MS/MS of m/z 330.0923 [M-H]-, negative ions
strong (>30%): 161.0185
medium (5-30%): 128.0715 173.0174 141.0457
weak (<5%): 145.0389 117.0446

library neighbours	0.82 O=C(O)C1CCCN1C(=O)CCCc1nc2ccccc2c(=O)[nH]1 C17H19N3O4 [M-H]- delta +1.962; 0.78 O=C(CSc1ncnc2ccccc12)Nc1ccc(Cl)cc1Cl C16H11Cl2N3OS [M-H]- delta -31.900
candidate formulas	C10H16F3N3O6 (+1.4 ppm), C16H17N3O3S (+1.6 ppm), C10H18N7O2PS (+4.7 ppm), C10H20Cl2FN5O2 (+5.3 ppm); 65 CHNOPSFCl formulas within 10 ppm
formula	C16H17N3O3S
smiles	O=C(O)C1CCN(C(=O)CSc2ncnc3ccccc23)CC1
name	1-[2-(quinazolin-4-ylsulfanyl)acetyl]piperidine-4-carboxylic acid
instrument	Bruker timsTOF Pro 2
collision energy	60 eV
ccs	189.3
